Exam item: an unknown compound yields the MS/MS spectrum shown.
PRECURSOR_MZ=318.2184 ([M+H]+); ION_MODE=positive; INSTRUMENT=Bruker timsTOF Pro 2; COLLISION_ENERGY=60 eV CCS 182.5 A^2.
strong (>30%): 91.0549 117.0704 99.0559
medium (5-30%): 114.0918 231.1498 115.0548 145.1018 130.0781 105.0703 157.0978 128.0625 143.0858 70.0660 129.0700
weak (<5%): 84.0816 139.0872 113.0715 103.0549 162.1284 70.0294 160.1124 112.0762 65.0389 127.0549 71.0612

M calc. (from [M+H]+): 318.2184 - 1.0073 = 317.2111 Da
Note: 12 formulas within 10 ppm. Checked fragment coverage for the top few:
C18H27N3O2 +2.5 ppm, 96%
C11H24FN9O +7.4 ppm, 65%
C13H25F2N7 -8.9 ppm, 44%
m/z 157.0978: C7H13N2O2+ (C18H27N3O2); unassigned (C11H24FN9O).
With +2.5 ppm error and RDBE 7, C18H27N3O2 fits the fragments better than the alternatives.
Diagnostic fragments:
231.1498 C14H19N2O+, loss of morpholine (C4H9NO)
117.0704 C9H9+, loss of C9H19N3O2
114.0918 C6H12NO+, loss of C12H16N2O
99.0559 C4H7N2O+, loss of C14H21NO
91.0549 C7H7+, loss of C11H21N3O2; benzyl/tropylium
Substructure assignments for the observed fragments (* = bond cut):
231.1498 *CCNC(=O)N1CCC(Cc2ccccc2)C1
114.0918 *CCN1CCOCC1
91.0549 *Cc1ccccc1
Note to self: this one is O=C(NCCN1CCOCC1)N1CCC(Cc2ccccc2)C1, C18H27N3O2.
